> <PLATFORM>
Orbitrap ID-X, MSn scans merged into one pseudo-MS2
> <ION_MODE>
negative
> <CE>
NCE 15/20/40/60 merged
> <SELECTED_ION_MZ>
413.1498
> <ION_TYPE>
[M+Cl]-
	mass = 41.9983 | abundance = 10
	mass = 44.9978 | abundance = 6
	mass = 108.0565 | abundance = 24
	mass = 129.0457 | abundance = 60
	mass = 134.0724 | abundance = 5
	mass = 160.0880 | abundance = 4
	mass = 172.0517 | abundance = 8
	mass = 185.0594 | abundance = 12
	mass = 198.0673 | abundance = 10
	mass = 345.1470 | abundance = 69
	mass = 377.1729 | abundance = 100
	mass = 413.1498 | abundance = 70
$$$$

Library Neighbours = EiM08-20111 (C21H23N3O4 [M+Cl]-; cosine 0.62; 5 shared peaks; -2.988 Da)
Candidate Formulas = C20H22N6O2 (-0.1 ppm), C12H24ClFN10O (-0.8 ppm), C17H26ClF3N4 (+1.6 ppm), C13H28F2N2O8 (-2.6 ppm), C15H30F4N2S2 (+4.6 ppm); 39 CHNOPSFCl formulas within 5 ppm
Formula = C20H22N6O2
Smiles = COC1CC(CNC(=O)c2cnc3cnccc3c2)N(c2cc(C)ncn2)C1
